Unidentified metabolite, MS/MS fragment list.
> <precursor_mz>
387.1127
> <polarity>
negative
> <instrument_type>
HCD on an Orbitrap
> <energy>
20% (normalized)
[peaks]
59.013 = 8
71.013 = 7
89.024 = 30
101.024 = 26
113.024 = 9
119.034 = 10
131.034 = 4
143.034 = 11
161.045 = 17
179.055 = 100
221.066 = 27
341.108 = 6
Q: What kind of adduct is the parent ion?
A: [M+HCOO]-
Q: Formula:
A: C12H22O11
Q: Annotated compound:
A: melibiose
Q: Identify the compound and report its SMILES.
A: OCC1OC(OCC2OC(O)C(O)C(O)C2O)C(O)C(O)C1O
Q: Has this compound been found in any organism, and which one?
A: Escherichia coli, Homo sapiens, Gentiana lutea, Acanthophyllum gypsophiloides, among others
